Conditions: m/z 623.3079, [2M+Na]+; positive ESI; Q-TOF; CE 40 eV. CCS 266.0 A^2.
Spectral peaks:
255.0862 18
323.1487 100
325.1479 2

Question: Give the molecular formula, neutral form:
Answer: C16H20N4O2
Question: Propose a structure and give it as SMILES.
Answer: Cc1cc(C)nc(-n2cc(C(=O)OC3CCCC3)c(C)n2)n1
Question: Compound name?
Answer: cyclopentyl 1-(4,6-dimethylpyrimidin-2-yl)-3-methyl-1H-pyrazole-4-carboxylate
